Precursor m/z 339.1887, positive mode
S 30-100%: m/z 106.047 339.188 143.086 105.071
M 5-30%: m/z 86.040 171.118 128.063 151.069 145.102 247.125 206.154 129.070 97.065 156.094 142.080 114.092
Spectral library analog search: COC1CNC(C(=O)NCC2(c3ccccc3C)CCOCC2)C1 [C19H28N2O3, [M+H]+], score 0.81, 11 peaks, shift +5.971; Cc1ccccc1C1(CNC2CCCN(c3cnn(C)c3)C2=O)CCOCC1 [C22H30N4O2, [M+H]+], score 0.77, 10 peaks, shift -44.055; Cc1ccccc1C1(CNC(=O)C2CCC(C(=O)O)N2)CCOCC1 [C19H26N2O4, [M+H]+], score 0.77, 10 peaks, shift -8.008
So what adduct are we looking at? [M+H]+
Based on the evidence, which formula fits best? C18H24F2N2O2
What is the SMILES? Cc1ccccc1C1(CNC(=O)C2CC(F)(F)CN2)CCOCC1
Name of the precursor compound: 4,4-difluoro-N-{[4-(2-methylphenyl)oxan-4-yl]methyl}pyrrolidine-2-carboxamide
MS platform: Bruker timsTOF Pro 2
Collision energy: 20/40/60 eV combined
CCS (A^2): 178.8
